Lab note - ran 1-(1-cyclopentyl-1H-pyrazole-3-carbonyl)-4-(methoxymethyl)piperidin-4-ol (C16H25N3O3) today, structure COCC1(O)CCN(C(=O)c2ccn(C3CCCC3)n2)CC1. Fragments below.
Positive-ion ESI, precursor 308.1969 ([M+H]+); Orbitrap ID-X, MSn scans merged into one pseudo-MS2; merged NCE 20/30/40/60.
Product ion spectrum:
    (95.0239 1.000)
    (163.0865 0.292)
    (290.1866 0.255)
    (40.0182 0.236)
    (181.0972 0.225)
    (96.0807 0.171)
    (69.0698 0.135)
    (113.0345 0.071)
    (41.0386 0.063)
    (308.1973 0.055)
    (67.0178 0.040)
    (81.0572 0.026)
